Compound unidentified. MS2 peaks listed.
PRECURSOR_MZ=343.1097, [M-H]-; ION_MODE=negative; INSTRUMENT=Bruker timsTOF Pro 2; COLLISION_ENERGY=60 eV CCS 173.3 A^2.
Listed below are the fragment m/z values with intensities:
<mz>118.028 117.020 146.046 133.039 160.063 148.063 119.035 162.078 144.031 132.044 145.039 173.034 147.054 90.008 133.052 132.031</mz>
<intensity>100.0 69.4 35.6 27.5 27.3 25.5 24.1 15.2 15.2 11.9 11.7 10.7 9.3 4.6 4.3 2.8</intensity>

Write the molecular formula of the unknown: C16H17ClN6O
In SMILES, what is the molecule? CN(CC(=O)NCCc1ccc(Cl)cc1)c1ncnc2nc[nH]c12
